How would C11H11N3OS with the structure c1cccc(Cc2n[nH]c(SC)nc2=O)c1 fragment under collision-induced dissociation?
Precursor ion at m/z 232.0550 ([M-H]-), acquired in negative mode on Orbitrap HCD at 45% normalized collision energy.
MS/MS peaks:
peak_list <- data.frame(moz = c(40.0063, 41.0142, 41.9982, 46.9956, 57.9753, 68.0012, 94.0044, 116.0504, 143.0612, 232.0546),
  abundance = c(25, 49, 100, 10, 91, 48, 16, 16, 26, 46),
  annotation = c(NA, NA, "CNO-", "CH3S-", NA, NA, "C3N3O-", NA, NA, "C11H10N3OS-"))
